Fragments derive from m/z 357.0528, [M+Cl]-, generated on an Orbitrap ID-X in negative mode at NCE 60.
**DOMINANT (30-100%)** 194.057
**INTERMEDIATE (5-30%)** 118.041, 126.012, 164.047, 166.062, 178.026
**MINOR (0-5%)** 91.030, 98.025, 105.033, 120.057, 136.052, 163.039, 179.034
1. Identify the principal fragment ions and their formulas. 194.057 C8H8N3O3-, 166.062 C7H8N3O2-, 164.047 C7H6N3O2-, 126.012 C6H5ClN-, 118.041 C6H4N3-
2. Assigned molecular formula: C14H15ClN4O3
3. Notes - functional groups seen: amide, methoxy, benzene ring, pyrimidine, aryl chloride
4. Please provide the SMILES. COCc1cc(=O)n(CC(=O)Nc2ccc(Cl)cc2)c(N)n1
5. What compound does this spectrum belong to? 2-[2-AMINO-4-(METHOXYMETHYL)-6-OXO-1,6-DIHYDROPYRIMIDIN-1-YL]-N-(4-CHLOROPHENYL)ACETAMIDE
